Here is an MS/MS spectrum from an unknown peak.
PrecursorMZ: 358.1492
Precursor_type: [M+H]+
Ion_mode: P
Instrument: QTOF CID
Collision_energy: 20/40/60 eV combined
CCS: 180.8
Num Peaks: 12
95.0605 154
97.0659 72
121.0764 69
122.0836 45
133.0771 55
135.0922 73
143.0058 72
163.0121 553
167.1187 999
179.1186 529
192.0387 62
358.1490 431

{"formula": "C15H18F3N5O2", "smiles": "Cn1nccc1C1OCCCC1CNC(=O)c1cc(C(F)(F)F)n[nH]1"}
